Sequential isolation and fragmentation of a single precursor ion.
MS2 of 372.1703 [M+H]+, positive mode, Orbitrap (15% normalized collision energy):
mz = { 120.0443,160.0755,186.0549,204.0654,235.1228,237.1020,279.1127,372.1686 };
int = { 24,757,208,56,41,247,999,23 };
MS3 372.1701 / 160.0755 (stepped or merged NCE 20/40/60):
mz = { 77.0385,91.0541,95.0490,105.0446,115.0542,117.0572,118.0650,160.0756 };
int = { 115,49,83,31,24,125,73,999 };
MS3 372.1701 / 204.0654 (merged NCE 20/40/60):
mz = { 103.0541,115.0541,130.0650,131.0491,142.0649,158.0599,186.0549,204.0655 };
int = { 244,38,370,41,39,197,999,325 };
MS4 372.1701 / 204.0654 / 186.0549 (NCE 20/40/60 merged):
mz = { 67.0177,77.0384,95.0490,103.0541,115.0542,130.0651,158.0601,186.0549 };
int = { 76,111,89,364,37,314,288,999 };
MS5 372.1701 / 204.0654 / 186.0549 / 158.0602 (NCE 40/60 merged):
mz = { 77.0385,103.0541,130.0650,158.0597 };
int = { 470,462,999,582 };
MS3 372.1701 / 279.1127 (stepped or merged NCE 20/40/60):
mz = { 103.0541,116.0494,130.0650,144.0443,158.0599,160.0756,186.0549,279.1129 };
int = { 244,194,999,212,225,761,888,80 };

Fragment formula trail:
C23H22N3O2+, minus C13H12N2O gives C10H10NO+
C23H22N3O2+, minus C6H7N gives C17H15N2O2+
1. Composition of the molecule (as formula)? C23H21N3O2
2. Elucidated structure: CC1(CC(=O)Nc2ccccc2)Nc2ccccc2C(=O)N1c1ccccc1
3. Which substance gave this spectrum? 2-(2-Methyl-4-oxo-3-phenyl-1,2,3,4-tetrahydro-2-quinazolinyl)-N-phenylacetamide
